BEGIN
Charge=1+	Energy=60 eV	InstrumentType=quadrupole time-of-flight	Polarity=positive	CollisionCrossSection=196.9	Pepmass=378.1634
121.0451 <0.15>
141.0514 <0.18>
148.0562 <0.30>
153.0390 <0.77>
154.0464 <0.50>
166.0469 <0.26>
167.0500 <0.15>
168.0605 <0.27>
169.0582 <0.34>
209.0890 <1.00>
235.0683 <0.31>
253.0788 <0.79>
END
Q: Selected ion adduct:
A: [M+H]+
Q: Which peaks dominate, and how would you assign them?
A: 253.0788 C12H11F2N2O2+, 235.0683 C12H9F2N2O+, 209.0890 C11H11F2N2+
Q: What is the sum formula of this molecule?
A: C19H21F2N3O3
Q: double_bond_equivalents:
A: 10
Q: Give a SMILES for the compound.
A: Cc1nn(-c2ccc(F)cc2F)c(C)c1C(=O)OCC(=O)NC1CCCC1
Q: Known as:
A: (cyclopentylcarbamoyl)methyl 1-(2,4-difluorophenyl)-3,5-dimethyl-1H-pyrazole-4-carboxylate
